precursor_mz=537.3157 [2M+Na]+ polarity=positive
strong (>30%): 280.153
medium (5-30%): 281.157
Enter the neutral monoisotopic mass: 257.1627. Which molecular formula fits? C13H23NO4. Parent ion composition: C26H46N2NaO8+. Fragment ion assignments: 280.153 C13H23NNaO4+. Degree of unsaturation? 3. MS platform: Bruker timsTOF Pro 2. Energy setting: 20/40/60 eV combined. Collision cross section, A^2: 235.4.
